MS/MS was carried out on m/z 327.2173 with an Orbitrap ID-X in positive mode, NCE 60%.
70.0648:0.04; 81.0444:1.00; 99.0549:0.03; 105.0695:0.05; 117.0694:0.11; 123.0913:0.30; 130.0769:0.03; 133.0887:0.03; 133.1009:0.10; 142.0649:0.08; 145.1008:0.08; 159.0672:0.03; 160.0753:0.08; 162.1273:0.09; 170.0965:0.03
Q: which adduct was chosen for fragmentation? [M+H]+. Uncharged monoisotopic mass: 326.2107. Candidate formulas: C19H34S2 (-0.5 ppm), C19H26N4O (-2.0 ppm), C18H30O5 (+2.1 ppm), C11H28ClFN8 (-2.8 ppm), C13H31ClN4O3 (+4.8 ppm); 11 CHNOPSFCl formulas within 5 ppm. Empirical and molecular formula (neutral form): C19H26N4O. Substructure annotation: urea, benzene ring, pyrazole. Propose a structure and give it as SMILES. CCc1ccc2c(c1)CCN(C(=O)NCc1ccn(C(C)C)n1)C2.
